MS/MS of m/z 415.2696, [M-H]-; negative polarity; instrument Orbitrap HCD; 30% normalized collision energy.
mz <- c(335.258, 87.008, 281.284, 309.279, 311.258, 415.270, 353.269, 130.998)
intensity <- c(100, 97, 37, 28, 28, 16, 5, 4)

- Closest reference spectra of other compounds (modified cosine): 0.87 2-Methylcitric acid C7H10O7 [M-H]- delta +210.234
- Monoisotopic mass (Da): 416.2774
- Formula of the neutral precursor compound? C22H40O7
- Interpreted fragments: 353.269 C21H37O4-; 335.258 C21H35O3-; 311.258 C19H35O3-; 309.279 C20H37O2-; 281.284 C19H37O-; 130.998 C4H3O5-; 87.008 C3H3O3-
- Chemical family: Carboxylic acids and derivatives
- NP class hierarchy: Fatty acids / Fatty Acids and Conjugates / Dicarboxylic acids
- Name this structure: Agaric acid
- SMILES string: CCCCCCCCCCCCCCCCC(C(=O)O)C(O)(CC(=O)O)C(=O)O
- Anyone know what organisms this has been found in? Ischnoderma benzoinum
